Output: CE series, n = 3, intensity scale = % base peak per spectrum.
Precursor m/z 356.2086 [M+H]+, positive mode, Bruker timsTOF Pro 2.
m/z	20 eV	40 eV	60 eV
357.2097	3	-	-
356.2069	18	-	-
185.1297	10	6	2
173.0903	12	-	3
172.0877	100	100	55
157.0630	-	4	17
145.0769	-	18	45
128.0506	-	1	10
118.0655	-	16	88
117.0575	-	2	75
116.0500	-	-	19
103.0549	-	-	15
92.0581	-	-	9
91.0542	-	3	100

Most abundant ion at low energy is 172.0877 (C10H10N3+); at high energy it is 91.0542 (C7H7+).
- Product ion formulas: 172.0877 C10H10N3+, 145.0769 C9H9N2+, 118.0655 C8H8N+, 117.0575 C8H7N+, 116.0500 C8H6N+, 103.0549 C8H7+, 91.0542 C7H7+
- Assigned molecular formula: C19H25N5O2
- Record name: 4-[2-hydroxy-3-({1-[4-(1H-1,2,4-triazol-1-yl)phenyl]ethyl}amino)propyl]oxane-4-carbonitrile
- Structure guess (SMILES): c1ncnn1-c1ccc(C(C)NCC(O)CC2(C#N)CCOCC2)cc1
